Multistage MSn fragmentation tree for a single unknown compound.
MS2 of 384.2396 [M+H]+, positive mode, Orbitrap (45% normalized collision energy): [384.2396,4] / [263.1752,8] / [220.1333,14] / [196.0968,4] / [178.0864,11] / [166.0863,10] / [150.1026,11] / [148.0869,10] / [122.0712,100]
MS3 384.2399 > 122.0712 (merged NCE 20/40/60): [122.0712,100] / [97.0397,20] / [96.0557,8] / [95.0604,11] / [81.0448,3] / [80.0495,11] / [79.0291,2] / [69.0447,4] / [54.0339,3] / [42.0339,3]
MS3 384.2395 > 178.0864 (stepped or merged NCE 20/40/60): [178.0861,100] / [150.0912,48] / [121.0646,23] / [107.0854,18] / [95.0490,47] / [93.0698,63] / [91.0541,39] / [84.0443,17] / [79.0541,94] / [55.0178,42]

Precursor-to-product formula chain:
C21H30N5O2+ -(C15H22N2O2)-> C6H8N3+
C21H30N5O2+ -(C11H18N4)-> C10H12NO2+
1. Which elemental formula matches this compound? C21H29N5O2
2. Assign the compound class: Piperazines
3. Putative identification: Tandospirone
4. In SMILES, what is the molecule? C1CC2CC1C1C(=O)N(CCCCN3CCN(c4ncccn4)CC3)C(=O)C21
